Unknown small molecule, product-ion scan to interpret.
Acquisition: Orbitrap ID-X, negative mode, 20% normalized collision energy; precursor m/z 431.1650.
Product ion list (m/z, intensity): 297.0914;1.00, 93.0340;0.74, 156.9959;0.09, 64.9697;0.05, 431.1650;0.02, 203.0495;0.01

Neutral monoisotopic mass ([M-H]-): 431.1650 + 1.0073 = 432.1723 Da
Note: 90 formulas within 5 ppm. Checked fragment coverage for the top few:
C15H28N8O3S2 -0.7 ppm, 100%
C22H28N2O5S +0.9 ppm, 100%
C17H31F3N2O3S2 -1.3 ppm, 100%
C20H30F2N2O2S2 +1.4 ppm, 100%
Equal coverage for C22H28N2O5S and C15H28N8O3S2 in the MS/MS; the formula we report is C22H28N2O5S (+0.9 ppm, RDBE 10).
Fragment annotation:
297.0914 C13H17N2O4S-, loss of C9H10O
93.0340 C6H5O-, loss of C16H22N2O4S
64.9697 HO2S-, loss of C22H26N2O3
Bond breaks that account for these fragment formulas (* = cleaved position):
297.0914 *S(=O)(=O)NCC1CCN(C(=O)Oc2ccccc2)CC1
93.0340 *Oc1ccccc1
Annotation: c1ccc(OC(=O)N2CCC(CNS(=O)(=O)CCc3ccc(OC)cc3)CC2)cc1, C22H28N2O5S
